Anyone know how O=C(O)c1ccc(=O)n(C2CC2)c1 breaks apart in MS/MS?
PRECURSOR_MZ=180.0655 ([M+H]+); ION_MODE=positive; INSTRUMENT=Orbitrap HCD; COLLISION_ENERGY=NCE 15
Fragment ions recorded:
180.0654:999 140.0341:80 122.0235:41 41.0386:25
